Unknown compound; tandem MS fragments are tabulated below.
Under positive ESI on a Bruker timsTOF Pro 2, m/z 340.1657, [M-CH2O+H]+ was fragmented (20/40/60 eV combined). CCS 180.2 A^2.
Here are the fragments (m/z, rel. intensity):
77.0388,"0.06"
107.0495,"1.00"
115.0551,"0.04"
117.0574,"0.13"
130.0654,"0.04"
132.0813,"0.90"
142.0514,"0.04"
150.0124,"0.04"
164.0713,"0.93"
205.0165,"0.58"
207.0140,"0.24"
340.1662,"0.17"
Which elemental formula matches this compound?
C20H23N3O4
Annotated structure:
COc1ccc(NC(=O)N2CCCC2c2ccc3c(c2)OCCCO3)cn1
